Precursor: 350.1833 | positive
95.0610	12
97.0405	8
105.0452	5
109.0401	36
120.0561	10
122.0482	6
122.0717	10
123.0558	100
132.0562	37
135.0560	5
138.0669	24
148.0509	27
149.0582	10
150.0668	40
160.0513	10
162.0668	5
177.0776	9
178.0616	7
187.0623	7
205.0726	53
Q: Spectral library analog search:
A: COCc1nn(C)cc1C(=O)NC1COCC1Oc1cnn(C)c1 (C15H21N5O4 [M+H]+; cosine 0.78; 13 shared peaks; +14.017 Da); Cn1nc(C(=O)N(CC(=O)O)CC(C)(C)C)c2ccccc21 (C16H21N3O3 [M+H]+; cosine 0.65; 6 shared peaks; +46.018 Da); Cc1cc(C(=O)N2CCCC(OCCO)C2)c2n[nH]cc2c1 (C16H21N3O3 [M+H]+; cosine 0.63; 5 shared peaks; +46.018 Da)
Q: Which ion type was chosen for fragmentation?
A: [M+H]+
Q: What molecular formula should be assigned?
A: C16H23N5O4
Q: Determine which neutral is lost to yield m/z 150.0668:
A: C9H16N2O3
Q: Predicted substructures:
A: amide; methoxy; pyrazole
Q: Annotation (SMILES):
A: CCn1cc(OC2COCC2NC(=O)c2cn(C)nc2COC)cn1
Q: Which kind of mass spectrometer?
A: Bruker timsTOF Pro 2
Q: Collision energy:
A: 60 eV
Q: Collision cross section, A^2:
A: 181.8
